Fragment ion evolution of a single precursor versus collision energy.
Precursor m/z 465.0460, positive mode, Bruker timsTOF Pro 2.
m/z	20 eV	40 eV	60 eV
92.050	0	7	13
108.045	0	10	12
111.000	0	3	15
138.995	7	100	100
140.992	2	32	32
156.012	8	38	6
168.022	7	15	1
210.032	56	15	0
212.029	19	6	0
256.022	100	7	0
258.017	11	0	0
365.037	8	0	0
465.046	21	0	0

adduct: [M+H]+
fragments: 210.032 C10H9ClNO2+; 156.012 C6H6NO2S+; 138.995 C7H4ClO+; 111.000 C6H4Cl+; 92.050 C6H6N+
formula: C19H17ClN4O4S2
smiles: O=C(CCNC(=O)c1ccc(Cl)cc1)Nc1ccc(S(=O)(=O)Nc2nccs2)cc1
name: 3-[(4-chlorophenyl)formamido]-N-{4-[(1,3-thiazol-2-yl)sulfamoyl]phenyl}propanamide
